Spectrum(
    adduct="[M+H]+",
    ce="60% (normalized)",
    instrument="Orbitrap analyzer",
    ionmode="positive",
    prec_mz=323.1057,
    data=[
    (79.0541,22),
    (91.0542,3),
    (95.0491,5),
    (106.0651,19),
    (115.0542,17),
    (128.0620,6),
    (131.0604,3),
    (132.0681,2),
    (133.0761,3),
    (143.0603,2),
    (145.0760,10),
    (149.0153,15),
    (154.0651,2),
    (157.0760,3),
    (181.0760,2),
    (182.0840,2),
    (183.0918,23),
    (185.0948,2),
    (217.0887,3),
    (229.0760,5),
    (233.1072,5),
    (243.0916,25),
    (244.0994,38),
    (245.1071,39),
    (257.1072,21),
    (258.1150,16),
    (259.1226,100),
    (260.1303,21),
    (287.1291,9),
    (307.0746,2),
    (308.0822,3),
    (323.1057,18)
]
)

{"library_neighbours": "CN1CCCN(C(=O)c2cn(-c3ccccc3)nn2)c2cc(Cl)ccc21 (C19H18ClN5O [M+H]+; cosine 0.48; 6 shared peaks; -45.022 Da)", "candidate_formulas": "C18H15ClN4 (-0.3 ppm), C10H18F4N2O3S (+3.1 ppm), C16H19FN2S2 (+3.3 ppm); 36 CHNOPSFCl formulas within 5 ppm", "formula": "C18H15ClN4", "precursor_ion": "C18H16ClN4+", "smiles": "n1nc2c(cc1-c1ccccc1)Nc1cc(Cl)c(C)cc1N2C"}
